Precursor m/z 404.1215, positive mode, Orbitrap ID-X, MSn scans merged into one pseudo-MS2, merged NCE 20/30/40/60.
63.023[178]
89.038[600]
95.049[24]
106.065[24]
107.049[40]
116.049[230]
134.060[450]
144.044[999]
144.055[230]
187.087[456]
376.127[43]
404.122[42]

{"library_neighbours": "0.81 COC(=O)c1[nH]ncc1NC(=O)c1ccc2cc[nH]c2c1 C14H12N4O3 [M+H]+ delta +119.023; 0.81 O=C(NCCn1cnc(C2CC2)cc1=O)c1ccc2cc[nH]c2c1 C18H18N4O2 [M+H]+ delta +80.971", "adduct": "[M+H]+", "neutral_mass": "403.1144", "candidate_formulas": "C13H24F2N3O5PS (0.0 ppm), C20H16F3N3O3 (-0.4 ppm), C16H22ClN3O7 (-1.0 ppm), C25H22ClNS (-4.8 ppm); 81 CHNOPSFCl formulas within 5 ppm", "formula": "C20H16F3N3O3", "smiles": "O=C1NCCN(C(=O)c2ccc3cc[nH]c3c2)C1c1ccc(OC(F)(F)F)cc1"}
